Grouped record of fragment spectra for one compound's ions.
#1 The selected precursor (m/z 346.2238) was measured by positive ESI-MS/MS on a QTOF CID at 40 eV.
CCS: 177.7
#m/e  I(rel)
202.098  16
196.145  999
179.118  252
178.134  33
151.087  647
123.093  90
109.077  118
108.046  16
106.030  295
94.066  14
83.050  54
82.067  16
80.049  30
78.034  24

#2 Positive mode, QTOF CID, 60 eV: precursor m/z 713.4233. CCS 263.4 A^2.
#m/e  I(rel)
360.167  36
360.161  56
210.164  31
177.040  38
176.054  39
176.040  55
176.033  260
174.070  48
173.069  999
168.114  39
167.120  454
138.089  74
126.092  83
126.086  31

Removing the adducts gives 345.2165 from 346.2238 as [M+H]+; 345.2170 from 713.4233 as [2M+Na]+.
Q: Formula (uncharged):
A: C18H27N5O2
Q: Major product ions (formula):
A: from the [M+H]+ precursor, 196.145 C10H18N3O+; 179.118 C10H15N2O+; 151.087 C8H11N2O+; 109.077 C6H9N2+; 106.030 C6H4NO+
Q: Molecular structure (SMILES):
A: CCn1cc(C2OCCCC2NCc2ccc(C(=O)N(C)C)[nH]2)cn1
Q: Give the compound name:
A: 5-({[(2R,3S)-2-(1-ethyl-1H-pyrazol-4-yl)oxan-3-yl]amino}methyl)-N,N-dimethyl-1H-pyrrole-2-carboxamide
